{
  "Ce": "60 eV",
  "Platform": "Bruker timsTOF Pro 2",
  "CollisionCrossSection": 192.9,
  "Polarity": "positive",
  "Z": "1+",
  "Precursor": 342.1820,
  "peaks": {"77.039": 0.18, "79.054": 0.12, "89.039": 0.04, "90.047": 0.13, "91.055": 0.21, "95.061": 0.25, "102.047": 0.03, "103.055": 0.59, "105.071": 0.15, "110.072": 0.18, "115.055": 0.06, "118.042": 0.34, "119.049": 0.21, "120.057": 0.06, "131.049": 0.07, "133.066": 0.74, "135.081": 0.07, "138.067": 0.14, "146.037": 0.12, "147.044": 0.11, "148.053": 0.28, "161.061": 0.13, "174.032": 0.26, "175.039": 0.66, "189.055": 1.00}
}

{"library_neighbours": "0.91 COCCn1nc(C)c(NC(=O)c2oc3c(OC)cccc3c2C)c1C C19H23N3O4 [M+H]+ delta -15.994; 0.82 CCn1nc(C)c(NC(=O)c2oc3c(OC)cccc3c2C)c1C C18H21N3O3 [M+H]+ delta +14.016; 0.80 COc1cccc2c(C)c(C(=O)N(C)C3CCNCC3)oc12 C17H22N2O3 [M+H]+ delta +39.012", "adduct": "[M+H]+", "neutral_mass": "341.1739", "formula": "C19H23N3O3", "precursor_ion": "C19H24N3O3+", "rdbe": "10", "groups": "amide, methoxy, benzene ring, furan, pyrazole", "smiles": "C(C)(C)n1nc(C)c(NC(=O)c2oc3c(OC)cccc3c2C)c1C"}
